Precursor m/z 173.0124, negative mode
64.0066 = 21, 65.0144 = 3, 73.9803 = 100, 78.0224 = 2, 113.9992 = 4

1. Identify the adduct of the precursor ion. [M-H]-
2. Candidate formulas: C6H7ClN2O2 (+0.4 ppm), C5H7N2O3P (+1.4 ppm)
3. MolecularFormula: C6H7ClN2O2
4. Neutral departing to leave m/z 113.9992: C2H3O2
5. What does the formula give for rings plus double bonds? 4
6. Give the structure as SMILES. CCc1[nH]nc(C(=O)O)c1Cl
7. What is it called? 4-chloro-3-ethyl-1H-pyrazole-5-carboxylic acid
8. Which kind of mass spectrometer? Orbitrap ID-X
9. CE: NCE 60%
